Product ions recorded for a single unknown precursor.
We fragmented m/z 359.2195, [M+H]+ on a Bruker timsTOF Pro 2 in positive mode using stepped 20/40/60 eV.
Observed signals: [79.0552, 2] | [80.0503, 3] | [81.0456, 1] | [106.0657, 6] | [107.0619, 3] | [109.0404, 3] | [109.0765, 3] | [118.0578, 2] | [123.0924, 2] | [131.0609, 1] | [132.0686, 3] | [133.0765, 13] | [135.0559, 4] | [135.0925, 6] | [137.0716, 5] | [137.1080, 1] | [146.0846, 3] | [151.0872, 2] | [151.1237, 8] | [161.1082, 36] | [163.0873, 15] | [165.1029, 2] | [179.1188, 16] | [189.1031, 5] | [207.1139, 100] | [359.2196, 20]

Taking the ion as [M+H]+, the neutral mass is 359.2195 - 1.0073 = 358.2122 Da.
41 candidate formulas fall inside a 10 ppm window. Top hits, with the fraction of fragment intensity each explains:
C18H26N6O2 +1.4 ppm, 95%
C15H27FN6O3 -1.8 ppm, 94%
C16H31N4O3P -3.2 ppm, 95%
Parsimony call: C18H26N6O2 (+1.4 ppm, RDBE 9) beats C16H31N4O3P, which covers the fragments equally but needs more heteroatom kinds.
Consistent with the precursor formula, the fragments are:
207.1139 C11H15N2O2+, loss of C7H12N4
179.1188 C10H15N2O+, loss of C8H12N4O
163.0873 C9H11N2O+, loss of C9H16N4O
161.1082 C10H13N2+, loss of C8H14N4O2
151.1237 C9H15N2+, loss of C9H12N4O2
135.0925 C8H11N2+, loss of C10H16N4O2
133.0765 C8H9N2+, loss of C10H18N4O2
Putative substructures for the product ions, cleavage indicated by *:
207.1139 *C(=O)c1cn(CC)nc1C1CCOCC1
179.1188 *c1cn(CC)nc1C1CCOCC1
163.0873 *Cn1cc(*)c(C2CCOCC2)n1
Hence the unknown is CCn1cc(C(=O)N2CCCC(n3cncn3)C2)c(C2CCOCC2)n1, corresponding to C18H26N6O2.
